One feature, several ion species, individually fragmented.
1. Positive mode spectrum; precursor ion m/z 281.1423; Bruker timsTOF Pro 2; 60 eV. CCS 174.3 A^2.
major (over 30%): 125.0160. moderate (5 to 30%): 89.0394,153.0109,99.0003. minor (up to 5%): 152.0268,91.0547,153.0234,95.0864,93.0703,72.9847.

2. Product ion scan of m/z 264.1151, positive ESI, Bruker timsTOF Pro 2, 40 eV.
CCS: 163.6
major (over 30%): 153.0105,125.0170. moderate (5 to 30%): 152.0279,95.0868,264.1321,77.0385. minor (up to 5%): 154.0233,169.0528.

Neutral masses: 280.1350 from 281.1423 as [M+H]+; 280.1344 from 264.1151 as [M+H-NH3]+.
1. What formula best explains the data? C15H21ClN2O
2. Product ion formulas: from the [M+H]+ precursor, 153.0109 C8H6ClO+; 152.0268 C8H7ClN+; 125.0160 C7H6Cl+; 91.0547 C7H7+; 89.0394 C7H5+
3. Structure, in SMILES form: C(CN)(NC(=O)c1cc(C)cc(Cl)c1)C1CCCC1
